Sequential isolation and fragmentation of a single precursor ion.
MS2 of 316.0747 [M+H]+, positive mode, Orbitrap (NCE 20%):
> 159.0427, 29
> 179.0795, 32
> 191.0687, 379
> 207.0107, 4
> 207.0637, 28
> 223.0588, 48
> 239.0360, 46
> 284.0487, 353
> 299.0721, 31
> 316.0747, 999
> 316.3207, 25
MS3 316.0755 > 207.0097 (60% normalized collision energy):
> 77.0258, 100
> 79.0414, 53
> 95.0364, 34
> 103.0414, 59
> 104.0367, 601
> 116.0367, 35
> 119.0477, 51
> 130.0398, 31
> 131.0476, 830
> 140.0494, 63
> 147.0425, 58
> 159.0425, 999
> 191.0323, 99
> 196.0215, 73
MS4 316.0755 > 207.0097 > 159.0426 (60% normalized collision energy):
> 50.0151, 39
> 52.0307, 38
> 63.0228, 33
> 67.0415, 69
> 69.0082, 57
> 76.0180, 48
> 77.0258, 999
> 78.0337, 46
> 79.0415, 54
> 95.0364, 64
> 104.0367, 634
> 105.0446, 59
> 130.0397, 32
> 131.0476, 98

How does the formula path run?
C15H14N3O3S+ -(C7H9O)-> C8H5N3O2S+ -(OS)-> C8H5N3O+
- Top-ranked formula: C15H13N3O3S
- Chemical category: Benzimidazoles
- Any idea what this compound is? [2-(methoxycarbonylamino)-1H-benzimidazol-5-yl]-oxido-phenylsulfanium
- Output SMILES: COC(=O)Nc1nc2ccc([S+]([O-])c3ccccc3)cc2[nH]1
